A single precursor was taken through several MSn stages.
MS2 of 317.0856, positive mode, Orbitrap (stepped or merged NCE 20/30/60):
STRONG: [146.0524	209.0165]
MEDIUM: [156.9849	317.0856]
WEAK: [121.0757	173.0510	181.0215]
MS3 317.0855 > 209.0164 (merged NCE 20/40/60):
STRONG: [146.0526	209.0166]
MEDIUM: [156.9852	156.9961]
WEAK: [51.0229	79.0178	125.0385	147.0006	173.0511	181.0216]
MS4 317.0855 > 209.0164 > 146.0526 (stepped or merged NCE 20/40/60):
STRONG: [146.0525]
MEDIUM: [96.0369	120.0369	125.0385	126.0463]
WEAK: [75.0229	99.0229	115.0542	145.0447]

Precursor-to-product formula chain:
C17H15ClFN2O+ -(C6H8N2)-> C11H7ClFO+ -(CClO)-> C10H7F+
adduct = [M+H]+
formula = C17H14ClFN2O
smiles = Fc1ccc(-c2ccc(CNCc3ccncc3)o2)cc1Cl
